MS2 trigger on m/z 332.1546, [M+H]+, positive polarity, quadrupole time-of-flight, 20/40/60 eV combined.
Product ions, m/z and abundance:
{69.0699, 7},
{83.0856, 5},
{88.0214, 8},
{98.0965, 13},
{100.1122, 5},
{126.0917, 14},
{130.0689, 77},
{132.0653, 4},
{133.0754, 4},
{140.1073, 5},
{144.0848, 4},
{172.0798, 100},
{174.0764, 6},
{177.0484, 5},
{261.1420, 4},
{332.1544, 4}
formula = C16H21N5OS
smiles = Cc1cccc(-n2nnnc2SCC(=O)N2CCC(C)CC2)c1
name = 2-{[1-(3-methylphenyl)-1H-1,2,3,4-tetrazol-5-yl]sulfanyl}-1-(4-methylpiperidin-1-yl)ethan-1-one
